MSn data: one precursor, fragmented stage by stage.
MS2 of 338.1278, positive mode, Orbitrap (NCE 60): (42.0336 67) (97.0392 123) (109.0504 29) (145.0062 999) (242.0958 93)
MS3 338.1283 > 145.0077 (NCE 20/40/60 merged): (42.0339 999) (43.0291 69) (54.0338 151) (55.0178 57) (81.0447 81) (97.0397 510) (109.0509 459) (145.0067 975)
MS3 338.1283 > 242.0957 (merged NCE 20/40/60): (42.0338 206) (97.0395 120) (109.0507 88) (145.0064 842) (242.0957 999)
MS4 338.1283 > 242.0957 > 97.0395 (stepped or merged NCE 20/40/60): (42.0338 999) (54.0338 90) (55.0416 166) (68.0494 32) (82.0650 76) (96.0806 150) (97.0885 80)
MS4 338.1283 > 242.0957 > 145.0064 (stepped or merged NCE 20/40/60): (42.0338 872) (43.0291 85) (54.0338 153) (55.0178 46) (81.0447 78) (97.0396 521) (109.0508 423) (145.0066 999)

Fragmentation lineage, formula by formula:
C14H20N5O3S+ -(C10H15N3O)-> C4H5N2O2S+
C14H20N5O3S+ -(C4H4N2O)-> C10H16N3O2S+ -(C6H11NOS)-> C4H5N2O+
C14H20N5O3S+ -(C4H4N2O)-> C10H16N3O2S+ -(C6H11N)-> C4H5N2O2S+
{"adduct": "[M+H]+", "formula": "C14H19N5O3S", "smiles": "Cn1cc(S(=O)(=O)N2CCC(COc3ncccn3)CC2)cn1"}
